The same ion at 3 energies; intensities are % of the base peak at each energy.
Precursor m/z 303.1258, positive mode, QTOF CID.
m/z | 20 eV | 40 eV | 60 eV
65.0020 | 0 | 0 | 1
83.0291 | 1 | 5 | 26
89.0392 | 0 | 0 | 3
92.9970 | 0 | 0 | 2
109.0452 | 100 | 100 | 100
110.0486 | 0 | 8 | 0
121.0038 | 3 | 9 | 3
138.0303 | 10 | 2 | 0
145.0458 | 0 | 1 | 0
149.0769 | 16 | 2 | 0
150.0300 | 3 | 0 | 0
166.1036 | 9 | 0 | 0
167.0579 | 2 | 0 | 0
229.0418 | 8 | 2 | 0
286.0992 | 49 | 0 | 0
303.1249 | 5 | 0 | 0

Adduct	[M+H]+
Fragments	286.0992 C15H13FN3O2+; 149.0769 C10H10F+; 109.0452 C7H6F+
Formula	C15H15FN4O2
Smiles	NC(=O)c1cc(C(=O)N(Cc2ccccc2F)C2CC2)n[nH]1
